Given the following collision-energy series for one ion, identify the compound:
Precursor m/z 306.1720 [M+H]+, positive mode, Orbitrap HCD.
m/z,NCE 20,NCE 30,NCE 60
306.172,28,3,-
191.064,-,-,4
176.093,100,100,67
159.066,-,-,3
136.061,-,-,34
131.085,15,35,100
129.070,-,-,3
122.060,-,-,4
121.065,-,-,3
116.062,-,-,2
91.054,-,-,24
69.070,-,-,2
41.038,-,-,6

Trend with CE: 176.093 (C8H10N5+) dominant early, 131.085 (C10H11+) dominant late.
Question: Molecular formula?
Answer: C18H19N5
Question: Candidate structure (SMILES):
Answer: c1ccc2c(c1)CCCC2Nc1ncnc2c1ncn2C1CC1
